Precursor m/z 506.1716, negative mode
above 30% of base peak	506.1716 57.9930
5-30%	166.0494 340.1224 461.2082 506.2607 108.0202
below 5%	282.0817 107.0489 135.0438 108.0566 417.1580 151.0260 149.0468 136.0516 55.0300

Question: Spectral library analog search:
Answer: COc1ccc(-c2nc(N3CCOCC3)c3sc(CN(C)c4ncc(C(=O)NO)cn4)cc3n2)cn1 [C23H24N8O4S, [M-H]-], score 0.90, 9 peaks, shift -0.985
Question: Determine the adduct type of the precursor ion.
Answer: [M-H]-
Question: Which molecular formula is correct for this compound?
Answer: C23H25N9O3S
Question: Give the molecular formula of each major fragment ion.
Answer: 340.1224 C17H18N5OS-, 108.0202 C4H2N3O-, 57.9930 CNO2-
Question: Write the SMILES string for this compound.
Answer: CNc1ccc(-c2nc(N3CCOCC3)c3sc(CN(C)c4ncc(C(=O)NO)cn4)cc3n2)cn1
Question: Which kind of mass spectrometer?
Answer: Orbitrap ID-X, MSn scans merged into one pseudo-MS2
Question: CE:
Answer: merged NCE 20/40/45/60
